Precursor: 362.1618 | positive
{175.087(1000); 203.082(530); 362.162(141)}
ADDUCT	[M+H]+
FORMULA	C20H19N5O2
SMILES	CCn1c(=O)n(CC(=O)Nc2cccc(-n3cccn3)c2)c2ccccc21
NAME	2-(3-ethyl-2-oxo-2,3-dihydro-1H-1,3-benzodiazol-1-yl)-N-[3-(1H-pyrazol-1-yl)phenyl]acetamide
INSTRUMENT	Bruker timsTOF Pro 2
COLLISION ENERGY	20 eV
CCS	176.9
